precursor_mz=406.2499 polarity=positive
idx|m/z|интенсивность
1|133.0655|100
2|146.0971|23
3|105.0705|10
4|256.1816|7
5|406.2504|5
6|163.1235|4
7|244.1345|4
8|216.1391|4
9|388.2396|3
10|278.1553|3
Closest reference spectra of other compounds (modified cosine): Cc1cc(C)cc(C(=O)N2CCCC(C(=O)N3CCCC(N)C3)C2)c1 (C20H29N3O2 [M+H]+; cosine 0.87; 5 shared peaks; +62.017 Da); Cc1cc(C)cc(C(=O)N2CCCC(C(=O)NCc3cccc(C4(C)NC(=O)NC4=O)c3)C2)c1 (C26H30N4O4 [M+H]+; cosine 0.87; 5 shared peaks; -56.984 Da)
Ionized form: [M+H]+
Candidate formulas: C12H30F3N9O3 (+0.6 ppm), C25H31N3O2 (+2.5 ppm), C20H37FNO4P (-4.4 ppm), C18H28FN9O (+6.3 ppm), C20H29F2N7 (-6.5 ppm); 48 CHNOPSFCl formulas within 10 ppm
Best-fit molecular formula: C25H31N3O2
Groups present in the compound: amide, benzene ring, pyridine, piperidine
Library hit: 1-(3,5-dimethylbenzoyl)-N-[(5,6,7,8-tetrahydroquinolin-2-yl)methyl]piperidine-3-carboxamide
What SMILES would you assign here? C1(C(=O)NCc2ccc3c(n2)CCCC3)CCCN(C(=O)c2cc(C)cc(C)c2)C1
MS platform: Bruker timsTOF Pro 2
Which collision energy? 40 eV
Collision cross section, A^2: 197.7
